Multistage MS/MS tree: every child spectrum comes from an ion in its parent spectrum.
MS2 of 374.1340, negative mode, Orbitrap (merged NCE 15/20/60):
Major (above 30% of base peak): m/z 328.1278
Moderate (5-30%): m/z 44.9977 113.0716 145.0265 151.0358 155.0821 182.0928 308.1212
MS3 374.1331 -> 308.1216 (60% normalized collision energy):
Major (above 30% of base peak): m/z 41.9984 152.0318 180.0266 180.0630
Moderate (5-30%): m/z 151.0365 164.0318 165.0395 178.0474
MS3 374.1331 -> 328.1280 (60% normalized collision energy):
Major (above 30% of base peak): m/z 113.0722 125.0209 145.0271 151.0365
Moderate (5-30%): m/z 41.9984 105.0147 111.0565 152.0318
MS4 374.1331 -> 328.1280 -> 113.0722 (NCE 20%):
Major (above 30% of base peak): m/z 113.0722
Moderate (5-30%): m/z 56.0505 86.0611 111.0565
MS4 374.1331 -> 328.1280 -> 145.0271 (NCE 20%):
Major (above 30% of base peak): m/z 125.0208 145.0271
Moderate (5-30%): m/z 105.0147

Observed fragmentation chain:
C16H19F3N3O4- -(CH3FO2)-> C15H16F2N3O2-
C16H19F3N3O4- -(CH2O2)-> C15H17F3N3O2- -(C10H8F3NO)-> C5H9N2O-
C16H19F3N3O4- -(CH2O2)-> C15H17F3N3O2- -(C8H13N3O2)-> C7H4F3-
Ionized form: [M+HCOO]-
Empirical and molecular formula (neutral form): C15H18F3N3O2
Proposed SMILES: NC(CC(=O)NCC(=O)NC1CC1)Cc1cc(F)c(F)cc1F
